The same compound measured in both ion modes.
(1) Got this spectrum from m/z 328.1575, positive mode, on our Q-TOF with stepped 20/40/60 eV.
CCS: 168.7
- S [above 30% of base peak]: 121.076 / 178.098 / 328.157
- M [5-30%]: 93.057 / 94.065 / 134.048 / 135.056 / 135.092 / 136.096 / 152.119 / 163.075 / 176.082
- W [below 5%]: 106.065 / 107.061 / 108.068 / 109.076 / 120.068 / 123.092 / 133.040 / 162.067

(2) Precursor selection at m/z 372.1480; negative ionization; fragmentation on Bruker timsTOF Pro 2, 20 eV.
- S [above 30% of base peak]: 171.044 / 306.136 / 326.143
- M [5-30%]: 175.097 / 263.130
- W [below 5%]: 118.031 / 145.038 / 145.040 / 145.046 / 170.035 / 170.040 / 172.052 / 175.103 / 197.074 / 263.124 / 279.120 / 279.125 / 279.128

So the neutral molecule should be 327.1502 from 328.1575 as [M+H]+, 327.1498 from 372.1480 as [M+HCOO]-.
formula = C17H18FN5O
fragments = from the [M+HCOO]- precursor, 326.143 C17H17FN5O-, 306.136 C17H16N5O-, 263.130 C16H15N4-, 175.097 C9H11N4-, 170.035 C9H4N3O-
smiles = CN(C)c1ccc(CNC(=O)NCc2ccc(C#N)cc2F)cn1
